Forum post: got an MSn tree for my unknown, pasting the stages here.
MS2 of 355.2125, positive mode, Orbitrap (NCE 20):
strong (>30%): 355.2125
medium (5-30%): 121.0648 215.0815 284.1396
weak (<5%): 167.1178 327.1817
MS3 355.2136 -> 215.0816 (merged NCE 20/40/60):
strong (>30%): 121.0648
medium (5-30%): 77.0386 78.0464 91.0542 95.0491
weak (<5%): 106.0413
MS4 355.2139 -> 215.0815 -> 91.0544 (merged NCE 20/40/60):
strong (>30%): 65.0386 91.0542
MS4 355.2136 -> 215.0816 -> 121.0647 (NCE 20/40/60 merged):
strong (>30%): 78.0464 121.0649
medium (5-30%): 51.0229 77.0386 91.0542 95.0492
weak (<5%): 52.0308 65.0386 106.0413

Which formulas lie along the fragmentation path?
C20H27N4O2+ -(C8H16N2)-> C12H11N2O2+ -(C5H4N2O2)-> C7H7+
C20H27N4O2+ -(C8H16N2)-> C12H11N2O2+ -(C4H2N2O)-> C8H9O+
Q: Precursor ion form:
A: [M+H]+
Q: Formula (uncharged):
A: C20H26N4O2
Q: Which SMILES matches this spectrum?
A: COc1ccc(Cn2cc(C(=O)N3CCC(N4CCCC4)C3)cn2)cc1
